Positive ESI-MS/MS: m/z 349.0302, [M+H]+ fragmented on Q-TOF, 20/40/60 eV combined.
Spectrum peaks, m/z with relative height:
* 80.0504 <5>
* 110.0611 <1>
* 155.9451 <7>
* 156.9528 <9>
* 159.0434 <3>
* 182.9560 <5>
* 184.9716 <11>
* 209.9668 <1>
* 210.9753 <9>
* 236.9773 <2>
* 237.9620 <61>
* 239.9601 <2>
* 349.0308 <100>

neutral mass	348.0222
precursor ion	C14H14BrN4O2+
fragments	237.9620 C8H5BrN3O+; 80.0504 C5H6N+
formula	C14H13BrN4O2
rdbe	10
groups	amide, nitrile, pyridine, imidazole, aryl bromide
smiles	N#CC1(C(=O)Nc2cnc3c(Br)cccn23)CCOCC1
name	N-{8-bromoimidazo[1,2-a]pyridin-3-yl}-4-cyanooxane-4-carboxamide
